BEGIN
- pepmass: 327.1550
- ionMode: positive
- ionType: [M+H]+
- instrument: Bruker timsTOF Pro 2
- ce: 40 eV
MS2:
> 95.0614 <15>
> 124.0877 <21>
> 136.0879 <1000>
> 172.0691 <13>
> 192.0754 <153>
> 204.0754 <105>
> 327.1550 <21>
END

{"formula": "C14H17F3N6", "smiles": "FC(F)(F)C1CCn2c(CNc3cc(C)nc(C)n3)nnc2C1"}
